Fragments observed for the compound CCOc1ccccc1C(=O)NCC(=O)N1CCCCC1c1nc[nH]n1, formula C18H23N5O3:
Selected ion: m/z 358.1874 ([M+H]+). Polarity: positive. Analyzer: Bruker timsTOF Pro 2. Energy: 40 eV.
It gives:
149.0604 100 C9H9O2+
121.0654 46 C8H9O+
153.1142 40 C7H13N4+
84.0818 36 C5H10N+
121.0289 26 C7H5O2+
131.0495 13 C9H7O+
70.0409 9 C2H4N3+
103.0546 3 C8H7+
